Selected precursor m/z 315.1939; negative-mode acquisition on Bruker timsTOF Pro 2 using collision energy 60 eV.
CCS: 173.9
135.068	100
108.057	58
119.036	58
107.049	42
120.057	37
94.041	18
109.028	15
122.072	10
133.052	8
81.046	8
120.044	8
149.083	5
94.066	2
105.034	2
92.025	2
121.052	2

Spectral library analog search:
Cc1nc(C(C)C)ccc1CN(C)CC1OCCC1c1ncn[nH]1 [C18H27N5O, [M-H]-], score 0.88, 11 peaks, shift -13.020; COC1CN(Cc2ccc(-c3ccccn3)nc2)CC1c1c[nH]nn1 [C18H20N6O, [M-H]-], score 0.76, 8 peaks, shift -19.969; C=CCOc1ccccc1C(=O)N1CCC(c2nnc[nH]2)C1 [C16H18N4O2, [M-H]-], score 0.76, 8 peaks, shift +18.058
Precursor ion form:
[M-H]-
Formula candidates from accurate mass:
C16H24N6O (+0.1 ppm), C8H26ClFN10 (-0.9 ppm), C18H30F2S (-7.8 ppm), C20H28O3 (-8.4 ppm), C16H29FN2OS (+8.6 ppm); 16 CHNOPSFCl formulas within 10 ppm
Elemental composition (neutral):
C16H24N6O
Label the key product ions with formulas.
135.068 C6H7N4-; 120.057 C6H6N3-; 108.057 C5H6N3-; 107.049 C7H7O-; 94.041 C4H4N3-
Notes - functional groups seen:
tertiary amine, pyrazole
SMILES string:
CN(Cc1ccnn1CC1CC1)CC1OCCC1c1ncn[nH]1
